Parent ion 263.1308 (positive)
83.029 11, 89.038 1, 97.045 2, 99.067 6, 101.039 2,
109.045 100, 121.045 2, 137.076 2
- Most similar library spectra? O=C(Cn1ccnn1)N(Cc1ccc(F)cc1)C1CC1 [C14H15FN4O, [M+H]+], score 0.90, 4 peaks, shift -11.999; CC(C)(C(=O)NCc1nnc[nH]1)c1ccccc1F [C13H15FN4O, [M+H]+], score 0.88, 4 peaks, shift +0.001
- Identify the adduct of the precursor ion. [M+H]+
- Monoisotopic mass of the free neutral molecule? 262.1230
- Molecular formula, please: C13H15FN4O
- Inferred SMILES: Cn1cnnc1NC(=O)C(C)(C)c1ccc(F)cc1
- Annotated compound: 2-(4-fluorophenyl)-2-methyl-N-(4-methyl-4H-1,2,4-triazol-3-yl)propanamide
- Which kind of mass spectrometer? Bruker timsTOF Pro 2
- Which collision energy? 60 eV
- CCS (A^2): 157.4
